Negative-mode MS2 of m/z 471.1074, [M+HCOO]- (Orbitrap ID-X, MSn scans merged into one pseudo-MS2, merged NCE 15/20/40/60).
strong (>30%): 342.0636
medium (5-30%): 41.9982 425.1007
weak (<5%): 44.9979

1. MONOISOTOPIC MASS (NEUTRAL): 426.1095
2. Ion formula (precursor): C22H20ClN4O6-
3. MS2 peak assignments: 425.1007 C21H18ClN4O4-, 342.0636 C17H13ClN3O3-, 41.9982 CNO-
4. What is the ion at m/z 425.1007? C21H18ClN4O4-
5. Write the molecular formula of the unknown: C21H19ClN4O4
6. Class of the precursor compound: Quinolines and derivatives / Quinoline carboxamides
7. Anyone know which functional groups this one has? amide; methoxy; urea; benzene ring; pyridine; aryl chloride
8. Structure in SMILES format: COc1cc2nccc(Oc3ccc(NC(=O)NC4CC4)c(Cl)c3)c2cc1C(N)=O
9. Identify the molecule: Lenvatinib
